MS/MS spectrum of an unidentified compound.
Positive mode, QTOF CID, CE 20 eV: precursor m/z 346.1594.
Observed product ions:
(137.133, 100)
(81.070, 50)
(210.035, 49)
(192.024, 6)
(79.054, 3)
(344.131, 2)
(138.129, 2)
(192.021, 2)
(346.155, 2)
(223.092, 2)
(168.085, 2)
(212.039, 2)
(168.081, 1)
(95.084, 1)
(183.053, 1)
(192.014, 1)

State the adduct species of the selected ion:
[M+H]+
Molecular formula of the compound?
C18H23N3O2S
Structure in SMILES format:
Cn1cc(-c2nc(C(=O)OC3CC4CCC3(C)C4(C)C)cs2)cn1
